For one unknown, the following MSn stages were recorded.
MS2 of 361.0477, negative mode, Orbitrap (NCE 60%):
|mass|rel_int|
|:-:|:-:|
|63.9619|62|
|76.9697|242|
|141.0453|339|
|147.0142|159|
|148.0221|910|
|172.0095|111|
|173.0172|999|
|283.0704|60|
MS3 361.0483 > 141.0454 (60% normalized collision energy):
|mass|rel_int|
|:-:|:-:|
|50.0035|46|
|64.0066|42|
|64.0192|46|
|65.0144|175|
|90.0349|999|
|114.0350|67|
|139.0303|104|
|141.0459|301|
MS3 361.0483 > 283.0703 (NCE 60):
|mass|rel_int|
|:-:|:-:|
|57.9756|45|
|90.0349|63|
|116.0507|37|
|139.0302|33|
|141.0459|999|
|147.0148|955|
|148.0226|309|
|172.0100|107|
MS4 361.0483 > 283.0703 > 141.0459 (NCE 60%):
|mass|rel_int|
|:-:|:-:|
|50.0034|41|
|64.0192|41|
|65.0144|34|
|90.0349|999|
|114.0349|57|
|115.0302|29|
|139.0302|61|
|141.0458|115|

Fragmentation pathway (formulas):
C17H14FN2O2S2- -(CH2O2S)-> C16H12FN2S-
1. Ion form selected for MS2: [M-H]-
2. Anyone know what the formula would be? C17H15FN2O2S2
3. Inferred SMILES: CS(=O)(=O)Nc1ccc(-c2csc(Cc3ccc(F)cc3)n2)cc1
